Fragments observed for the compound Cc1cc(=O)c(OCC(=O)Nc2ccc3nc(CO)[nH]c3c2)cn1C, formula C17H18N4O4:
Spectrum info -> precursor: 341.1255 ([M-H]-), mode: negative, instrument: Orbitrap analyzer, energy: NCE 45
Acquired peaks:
41.998[6];131.048[7]
132.056[5];137.047[7]
138.055[4];158.035[14]
161.059[100];188.046[20]
